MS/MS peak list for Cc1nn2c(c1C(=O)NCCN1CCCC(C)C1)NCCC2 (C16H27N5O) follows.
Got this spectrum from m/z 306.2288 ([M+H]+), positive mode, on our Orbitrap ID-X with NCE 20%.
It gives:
138.1024  26 C7H12N3+
164.0818  31 C8H10N3O+
169.1334  22 C9H17N2O+
207.1240  74 C10H15N4O+
306.2289  100 C16H28N5O+
